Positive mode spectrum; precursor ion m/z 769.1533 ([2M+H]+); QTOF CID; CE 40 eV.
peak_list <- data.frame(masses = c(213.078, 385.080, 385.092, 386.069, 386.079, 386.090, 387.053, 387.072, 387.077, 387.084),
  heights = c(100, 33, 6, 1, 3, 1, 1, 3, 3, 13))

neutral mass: 384.0738
formula: C17H13ClN6O3
fragments: 213.078 C11H9N4O+
smiles: Cn1c(=O)c2ccccc2n2c(CNc3ccc(Cl)c([N+](=O)[O-])c3)nnc12
name: 1-{[(4-chloro-3-nitrophenyl)amino]methyl}-4-methyl-4H,5H-[1,2,4]triazolo[4,3-a]quinazolin-5-one
